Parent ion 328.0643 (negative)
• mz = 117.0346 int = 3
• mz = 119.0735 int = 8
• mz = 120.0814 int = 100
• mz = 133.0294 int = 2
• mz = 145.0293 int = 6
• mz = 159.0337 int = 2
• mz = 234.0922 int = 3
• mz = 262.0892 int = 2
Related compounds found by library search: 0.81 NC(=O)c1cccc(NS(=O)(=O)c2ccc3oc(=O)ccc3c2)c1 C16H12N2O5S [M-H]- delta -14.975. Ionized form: [M-H]-. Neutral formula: C17H15NO4S. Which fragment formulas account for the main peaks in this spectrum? 145.0293 C9H5O2-; 120.0814 C8H10N-; 117.0346 C8H5O-. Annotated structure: Cc1cc(C)cc(NS(=O)(=O)c2ccc3oc(=O)ccc3c2)c1. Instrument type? Bruker timsTOF Pro 2. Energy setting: 60 eV. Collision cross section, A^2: 188.9.
